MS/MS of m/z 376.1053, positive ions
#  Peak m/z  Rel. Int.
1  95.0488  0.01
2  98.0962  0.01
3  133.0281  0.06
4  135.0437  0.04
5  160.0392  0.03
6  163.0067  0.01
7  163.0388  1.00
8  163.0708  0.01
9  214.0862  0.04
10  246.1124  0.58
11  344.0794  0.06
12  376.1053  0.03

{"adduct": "[M+H]+", "neutral_mass": "375.0986", "formula": "C18H18ClN3O4", "fragments": "344.0794 C17H15ClN3O3+, 246.1124 C14H16NO3+, 163.0388 C9H7O3+, 135.0437 C8H7O2+, 133.0281 C8H5O2+", "smiles": "C1CCN(C(=O)c2ccccc2C(=O)OC)CC1Oc1ncc(Cl)cn1", "instrument": "Orbitrap ID-X", "collision_energy": "NCE 15/20/60 merged"}
